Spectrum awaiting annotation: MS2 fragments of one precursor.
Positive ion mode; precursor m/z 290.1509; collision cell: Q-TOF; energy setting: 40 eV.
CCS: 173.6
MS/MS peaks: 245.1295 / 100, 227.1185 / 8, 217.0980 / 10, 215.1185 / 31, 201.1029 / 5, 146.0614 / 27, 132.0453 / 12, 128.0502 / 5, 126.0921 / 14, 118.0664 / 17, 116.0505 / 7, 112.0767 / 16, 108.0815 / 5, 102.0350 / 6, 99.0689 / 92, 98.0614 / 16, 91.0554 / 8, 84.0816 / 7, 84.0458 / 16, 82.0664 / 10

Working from [M+H]+: M = 290.1509 - 1.0073 = 289.1436 Da.
There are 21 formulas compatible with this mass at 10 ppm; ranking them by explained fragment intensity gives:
C15H19N3O3 +3.4 ppm, 100%
C8H16FN9O2 +8.7 ppm, 95%
C9H20N7O2P +7.0 ppm, 86%
C15H19N3O3 (+3.4 ppm, RDBE 8) gives the best fit to the product ions.
Can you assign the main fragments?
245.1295 C14H17N2O2+, loss of formamide (or NH3 + CO) (CH3NO)
215.1185 C13H15N2O+, loss of C2H5NO2
146.0614 C9H8NO+, loss of C6H12N2O2
118.0664 C8H8N+, loss of C7H12N2O3
112.0767 C6H10NO+, loss of C9H10N2O2
99.0689 C5H9NO+, loss of C10H11N2O2
98.0614 C5H8NO+, loss of C10H12N2O2
Observed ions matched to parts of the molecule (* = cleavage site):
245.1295 *C1C(C)OCCN1CCOc1cccc(C#N)c1
146.0614 *CCOc1cccc(C#N)c1
112.0767 *CN1CCOC(C)C1*
99.0689 *C1C(C)OCCN1*
Best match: (2R,3S)-4-[2-(3-cyanophenoxy)ethyl]-2-methylmorpholine-3-carboxamide (C15H19N3O3), SMILES CC1OCCN(CCOc2cccc(C#N)c2)C1C(N)=O
